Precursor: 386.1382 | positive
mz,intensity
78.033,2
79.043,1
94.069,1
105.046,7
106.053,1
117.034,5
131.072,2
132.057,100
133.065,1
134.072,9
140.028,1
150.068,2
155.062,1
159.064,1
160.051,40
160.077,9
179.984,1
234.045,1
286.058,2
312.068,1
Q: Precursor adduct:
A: [M+H]+
Q: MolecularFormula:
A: C19H20ClN5O2
Q: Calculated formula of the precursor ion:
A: C19H21ClN5O2+
Q: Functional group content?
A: amide, benzene ring, pyridine, imidazole, aryl chloride
Q: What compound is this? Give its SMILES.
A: CC(C)CNC(=O)c1ccc(NC(=O)c2cncc3ncn(C)c23)cc1Cl
Q: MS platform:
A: Bruker timsTOF Pro 2
Q: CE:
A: 60 eV
Q: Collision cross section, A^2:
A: 194.3
